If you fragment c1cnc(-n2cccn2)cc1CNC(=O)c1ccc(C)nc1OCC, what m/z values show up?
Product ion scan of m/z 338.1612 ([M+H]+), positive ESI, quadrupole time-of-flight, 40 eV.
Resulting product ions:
80.050(3%); 108.045(8%); 131.060(4%); 136.040(100%); 146.072(2%)
158.072(11%); 164.071(8%); 174.100(5%); 175.099(17%); 186.103(3%)
202.121(2%); 203.130(9%)
CCS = 186.3
